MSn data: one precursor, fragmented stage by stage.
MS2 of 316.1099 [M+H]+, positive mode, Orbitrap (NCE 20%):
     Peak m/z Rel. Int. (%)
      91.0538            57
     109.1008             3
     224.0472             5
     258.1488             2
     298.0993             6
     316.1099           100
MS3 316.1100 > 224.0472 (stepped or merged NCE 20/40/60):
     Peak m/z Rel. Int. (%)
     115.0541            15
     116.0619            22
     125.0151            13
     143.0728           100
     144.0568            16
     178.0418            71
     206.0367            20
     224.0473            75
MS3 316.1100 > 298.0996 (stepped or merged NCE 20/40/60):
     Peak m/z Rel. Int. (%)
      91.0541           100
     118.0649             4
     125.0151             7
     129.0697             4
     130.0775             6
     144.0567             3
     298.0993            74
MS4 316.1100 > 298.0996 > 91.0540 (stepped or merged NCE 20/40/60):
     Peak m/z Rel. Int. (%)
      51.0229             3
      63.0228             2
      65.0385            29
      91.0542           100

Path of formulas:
C18H19ClNO2+ -(C7H8)-> C11H11ClNO2+
C18H19ClNO2+ -(H2O)-> C18H17ClNO+ -(C11H10ClNO)-> C7H7+
{"formula": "C18H18ClNO2", "smiles": "N1(Cc2ccccc2)CC(C(=O)O)C(c2ccc(Cl)cc2)C1", "name": "Trans-1-benzyl-4-(4-chlorophenyl)pyrrolidine-3-carboxylic acid"}
